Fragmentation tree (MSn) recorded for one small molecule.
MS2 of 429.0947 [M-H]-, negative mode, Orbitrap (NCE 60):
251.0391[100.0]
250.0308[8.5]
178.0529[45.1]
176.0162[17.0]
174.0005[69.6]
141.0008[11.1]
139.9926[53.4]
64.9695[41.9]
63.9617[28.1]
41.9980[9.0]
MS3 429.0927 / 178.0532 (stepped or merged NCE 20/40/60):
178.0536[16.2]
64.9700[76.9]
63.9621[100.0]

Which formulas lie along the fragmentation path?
C21H21N2O4S2-, minus C15H9NOS gives C6H12NO3S-
Top-ranked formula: C21H22N2O4S2. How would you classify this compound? Benzene and substituted derivatives / Benzenesulfonamides. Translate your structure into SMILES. CN(CC1CCCO1)S(=O)(=O)c1ccc(C(=O)Nc2ccc3sccc3c2)cc1.
